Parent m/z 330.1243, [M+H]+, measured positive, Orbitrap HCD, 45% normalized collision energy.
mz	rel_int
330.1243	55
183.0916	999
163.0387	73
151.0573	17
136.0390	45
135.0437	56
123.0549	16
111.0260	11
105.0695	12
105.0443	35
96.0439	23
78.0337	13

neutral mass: 329.1164
precursor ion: C20H16N3O2+
fragments: 136.0390 C7H6NO2+
formula: C20H15N3O2
rdbe: 15
groups: aniline nitrogen; benzene ring; pyridine; imidazole
smiles: c1ccc(-c2nc3ccccn3c2Nc2ccc3c(c2)OCO3)cc1
